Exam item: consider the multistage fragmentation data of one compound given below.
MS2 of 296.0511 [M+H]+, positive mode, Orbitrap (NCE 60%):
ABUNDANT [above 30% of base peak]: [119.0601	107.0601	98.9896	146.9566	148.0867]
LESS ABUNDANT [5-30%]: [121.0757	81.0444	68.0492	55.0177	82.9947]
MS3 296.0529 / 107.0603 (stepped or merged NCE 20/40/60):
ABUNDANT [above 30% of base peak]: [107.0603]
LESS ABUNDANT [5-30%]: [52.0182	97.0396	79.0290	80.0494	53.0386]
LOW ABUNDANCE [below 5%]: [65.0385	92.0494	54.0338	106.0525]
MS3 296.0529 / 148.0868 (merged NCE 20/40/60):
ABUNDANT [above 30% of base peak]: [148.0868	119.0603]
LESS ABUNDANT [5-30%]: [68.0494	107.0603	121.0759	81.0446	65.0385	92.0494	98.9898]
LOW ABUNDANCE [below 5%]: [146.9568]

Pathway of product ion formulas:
C12H14N3O2S2+, minus C6H7NO2S2 gives C6H7N2+
C12H14N3O2S2+, minus C4H4O2S2 gives C8H10N3+
Formula: C12H13N3O2S2
Smiles: O=S(=O)(c1cccs1)N1CCC(c2cnccn2)C1
